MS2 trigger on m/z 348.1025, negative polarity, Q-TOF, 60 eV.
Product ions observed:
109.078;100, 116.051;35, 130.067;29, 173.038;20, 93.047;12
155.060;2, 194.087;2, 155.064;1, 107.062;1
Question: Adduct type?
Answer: [M-H]-
Question: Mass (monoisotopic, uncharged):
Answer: 349.1096
Question: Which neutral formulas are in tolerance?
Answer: C16H19N3O4S (+0.4 ppm), C21H16FNO3 (-4.7 ppm), C10H24ClN3O6S (+6.7 ppm); 84 CHNOPSFCl formulas within 10 ppm
Question: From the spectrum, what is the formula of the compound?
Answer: C16H19N3O4S
Question: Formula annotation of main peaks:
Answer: 130.067 C9H8N-; 116.051 C8H6N-; 109.078 C6H9N2-
Question: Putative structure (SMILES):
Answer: CCc1nn(C)cc1S(=O)(=O)N1CC(CC(=O)O)c2ccccc21
